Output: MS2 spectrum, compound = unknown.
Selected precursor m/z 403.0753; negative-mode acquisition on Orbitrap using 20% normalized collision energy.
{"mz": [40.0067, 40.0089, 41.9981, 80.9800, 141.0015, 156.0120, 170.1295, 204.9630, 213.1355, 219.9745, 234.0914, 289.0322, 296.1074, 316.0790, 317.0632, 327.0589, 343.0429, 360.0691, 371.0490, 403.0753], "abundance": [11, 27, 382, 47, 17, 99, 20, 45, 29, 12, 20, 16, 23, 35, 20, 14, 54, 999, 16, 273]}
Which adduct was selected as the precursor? [M-H]-. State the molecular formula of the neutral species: C14H20N4O6S2. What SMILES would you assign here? O=C(OC)c1csc(S(=O)(=O)N2CCN(C(C)C(=O)NC(N)=O)CC2)c1.
